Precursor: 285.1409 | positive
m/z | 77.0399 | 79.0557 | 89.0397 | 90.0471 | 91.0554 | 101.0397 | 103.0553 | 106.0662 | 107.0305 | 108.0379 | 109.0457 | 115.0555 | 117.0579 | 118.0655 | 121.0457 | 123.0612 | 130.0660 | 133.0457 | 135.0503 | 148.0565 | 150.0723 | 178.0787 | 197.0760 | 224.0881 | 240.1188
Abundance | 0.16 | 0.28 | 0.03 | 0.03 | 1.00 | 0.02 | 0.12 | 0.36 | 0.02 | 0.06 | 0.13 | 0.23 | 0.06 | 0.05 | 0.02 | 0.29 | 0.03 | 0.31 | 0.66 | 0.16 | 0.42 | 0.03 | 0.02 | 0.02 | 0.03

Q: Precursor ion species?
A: [M+H]+
Q: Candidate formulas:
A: C9H24N4O2S2 (-1.6 ppm), C17H20N2S (-3.9 ppm), C17H17FN2O (+4.0 ppm); 25 CHNOPSFCl formulas within 10 ppm
Q: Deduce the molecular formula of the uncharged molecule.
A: C17H17FN2O
Q: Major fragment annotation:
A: 150.0723 C9H9FN+, 148.0565 C9H7FN+, 135.0503 C8H6FN+, 133.0457 C9H6F+, 123.0612 C8H8F+
Q: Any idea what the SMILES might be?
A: NC(C(=O)N1CCc2c(F)cccc2C1)c1ccccc1
Q: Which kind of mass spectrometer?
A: Bruker timsTOF Pro 2
Q: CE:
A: 60 eV
